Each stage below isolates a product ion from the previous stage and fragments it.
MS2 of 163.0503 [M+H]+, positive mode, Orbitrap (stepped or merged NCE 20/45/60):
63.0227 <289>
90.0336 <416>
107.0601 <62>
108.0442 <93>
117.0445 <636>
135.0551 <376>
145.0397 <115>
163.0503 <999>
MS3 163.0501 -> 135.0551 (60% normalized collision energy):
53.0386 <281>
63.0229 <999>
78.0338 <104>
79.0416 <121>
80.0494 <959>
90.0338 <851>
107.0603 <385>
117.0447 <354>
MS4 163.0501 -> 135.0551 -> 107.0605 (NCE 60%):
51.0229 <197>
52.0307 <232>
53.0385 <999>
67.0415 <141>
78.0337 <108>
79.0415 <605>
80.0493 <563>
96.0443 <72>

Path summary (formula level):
C8H7N2O2+ -(CO)-> C7H7N2O+ -(CO)-> C6H7N2+
Anyone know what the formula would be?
C8H6N2O2
Tentative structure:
c12cccn1cnc(C(=O)O)c2
